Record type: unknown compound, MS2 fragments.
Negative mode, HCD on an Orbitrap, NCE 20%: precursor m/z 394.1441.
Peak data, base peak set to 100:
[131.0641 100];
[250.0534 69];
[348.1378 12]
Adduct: [M+HCOO]-
Neutral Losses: CH2O2 (formic acid from the adduct) to 348.1378
Formula: C17H23N3O3S
Smiles: O(CC)c1cccc(NC(=O)C2CC(=O)N(CC)C(=NCC)S2)c1
